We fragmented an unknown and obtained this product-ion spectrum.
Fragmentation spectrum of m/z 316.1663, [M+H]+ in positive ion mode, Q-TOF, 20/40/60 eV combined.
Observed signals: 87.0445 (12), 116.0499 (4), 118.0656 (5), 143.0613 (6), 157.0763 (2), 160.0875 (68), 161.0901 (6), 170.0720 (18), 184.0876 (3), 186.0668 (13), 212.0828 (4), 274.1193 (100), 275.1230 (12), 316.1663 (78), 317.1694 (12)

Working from [M+H]+: M = 316.1663 - 1.0073 = 315.1590 Da.
The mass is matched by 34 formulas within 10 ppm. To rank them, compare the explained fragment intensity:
C17H21N3O3 +2.3 ppm, 89%
C8H23FN7O3P +2.0 ppm, 87%
C10H18FN9O2 +7.2 ppm, 76%
C11H22N7O2P +5.6 ppm, 73%
C10H21N9OS +0.1 ppm, 69%
Since C17H21N3O3 explains more fragment intensity than any rival, it was chosen (+2.3 ppm, RDBE 9).
Explained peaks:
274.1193 C14H16N3O3+, loss of propene (C3H6)
186.0668 C10H8N3O+, loss of C7H14O2
170.0720 C10H8N3+, loss of C7H14O3
160.0875 C9H10N3+, loss of C8H12O3
87.0445 C4H7O2+, loss of C13H15N3O
Substructures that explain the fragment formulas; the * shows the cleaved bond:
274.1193 *n1nc(-c2ccccc2)cc1NC(=O)C1COCCO1
186.0668 *C(=O)Nc1cc(-c2ccccc2)nn1*
160.0875 *Nc1cc(-c2ccccc2)nn1*
87.0445 *C1COCCO1
Name: N-[3-phenyl-1-(propan-2-yl)-1H-pyrazol-5-yl]-1,4-dioxane-2-carboxamide; Formula: C17H21N3O3; SMILES: CC(C)n1nc(-c2ccccc2)cc1NC(=O)C1COCCO1
